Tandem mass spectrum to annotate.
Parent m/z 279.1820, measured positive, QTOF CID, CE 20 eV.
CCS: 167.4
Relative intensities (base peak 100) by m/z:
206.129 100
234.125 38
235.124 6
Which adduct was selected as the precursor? [M+H]+. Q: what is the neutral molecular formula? C14H22N4O2. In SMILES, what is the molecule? CN(C)C(=O)C(C)(C)NC(=O)c1cc(N(C)C)ccn1.
